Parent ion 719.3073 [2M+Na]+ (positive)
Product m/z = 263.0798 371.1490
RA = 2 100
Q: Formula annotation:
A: C20H20N4O2
Q: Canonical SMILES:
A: c1cc(NC(=O)CN(C)C(=O)c2cccc3ccc(C)nc23)ncc1C
Q: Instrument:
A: Bruker timsTOF Pro 2
Q: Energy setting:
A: 40 eV
Q: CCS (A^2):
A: 249.8
